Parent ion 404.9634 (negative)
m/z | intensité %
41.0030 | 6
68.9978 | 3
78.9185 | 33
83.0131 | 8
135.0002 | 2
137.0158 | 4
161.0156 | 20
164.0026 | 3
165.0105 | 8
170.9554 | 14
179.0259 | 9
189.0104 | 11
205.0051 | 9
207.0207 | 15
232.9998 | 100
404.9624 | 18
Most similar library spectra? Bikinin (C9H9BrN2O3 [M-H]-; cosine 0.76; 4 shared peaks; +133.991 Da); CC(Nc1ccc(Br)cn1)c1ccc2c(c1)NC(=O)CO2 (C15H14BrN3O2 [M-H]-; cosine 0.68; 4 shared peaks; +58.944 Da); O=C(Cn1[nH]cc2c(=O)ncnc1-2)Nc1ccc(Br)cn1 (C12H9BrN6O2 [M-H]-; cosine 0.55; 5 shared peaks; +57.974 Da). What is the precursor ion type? [M-H]-. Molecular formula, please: C17H12BrClN2O3. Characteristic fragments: 78.9185 = bromide. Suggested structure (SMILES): CC(=O)C1=C(O)C(=O)N(c2ccc(Br)cn2)C1c1ccc(Cl)cc1. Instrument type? Orbitrap ID-X, MSn scans merged into one pseudo-MS2. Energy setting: merged NCE 20/30/40/60.
